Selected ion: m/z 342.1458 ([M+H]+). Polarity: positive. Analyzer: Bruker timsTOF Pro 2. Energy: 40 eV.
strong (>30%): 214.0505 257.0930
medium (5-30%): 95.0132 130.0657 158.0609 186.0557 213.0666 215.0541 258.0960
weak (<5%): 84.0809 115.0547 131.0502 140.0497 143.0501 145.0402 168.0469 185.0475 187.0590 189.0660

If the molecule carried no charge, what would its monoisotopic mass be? 341.1376. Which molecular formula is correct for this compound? C18H19N3O4. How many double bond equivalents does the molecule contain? 11. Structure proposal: C1CN(C(=O)c2cccc(NC(=O)c3ccco3)c2)C(C)(C)C(=O)N1. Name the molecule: N-[3-(2,2-dimethyl-3-oxopiperazine-1-carbonyl)phenyl]furan-2-carboxamide.
